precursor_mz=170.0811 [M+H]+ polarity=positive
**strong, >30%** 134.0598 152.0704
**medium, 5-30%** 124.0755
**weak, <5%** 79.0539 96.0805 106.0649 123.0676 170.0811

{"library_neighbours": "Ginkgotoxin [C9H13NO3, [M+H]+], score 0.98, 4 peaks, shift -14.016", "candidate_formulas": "C8H11NO3 (-0.4 ppm), C6H13F2NS (+0.9 ppm)", "formula": "C8H11NO3", "rdbe": "4", "np_class": "Alkaloids > Nicotinic acid alkaloids", "groups": "alcohol; pyridine", "smiles": "Cc1ncc(CO)c(CO)c1O", "name": "pyridoxine", "instrument": "Orbitrap ID-X", "collision_energy": "NCE 30"}
